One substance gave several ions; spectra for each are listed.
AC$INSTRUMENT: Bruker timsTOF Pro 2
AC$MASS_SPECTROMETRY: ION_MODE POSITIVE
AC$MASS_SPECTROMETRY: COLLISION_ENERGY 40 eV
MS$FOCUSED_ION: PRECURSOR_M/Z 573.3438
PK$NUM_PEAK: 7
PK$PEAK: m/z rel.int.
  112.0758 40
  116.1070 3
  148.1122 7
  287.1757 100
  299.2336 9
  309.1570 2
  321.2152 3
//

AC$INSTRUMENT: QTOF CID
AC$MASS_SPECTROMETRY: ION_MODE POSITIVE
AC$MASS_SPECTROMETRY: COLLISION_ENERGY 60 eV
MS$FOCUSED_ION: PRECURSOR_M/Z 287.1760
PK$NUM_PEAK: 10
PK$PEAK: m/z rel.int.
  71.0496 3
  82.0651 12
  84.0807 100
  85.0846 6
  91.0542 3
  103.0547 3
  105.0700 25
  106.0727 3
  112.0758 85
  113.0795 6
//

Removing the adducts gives 286.1683 from 573.3438 as [2M+H]+, 286.1687 from 287.1760 as [M+H]+.
1. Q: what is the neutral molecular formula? C17H22N2O2
2. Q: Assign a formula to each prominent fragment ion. from the [M+H]+ precursor, 112.0758 C6H10NO+, 105.0700 C8H9+, 91.0542 C7H7+, 84.0807 C5H10N+, 82.0651 C5H8N+
3. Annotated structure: CN1C(=O)CCCC1C(=O)N1CCCc2ccccc2C1
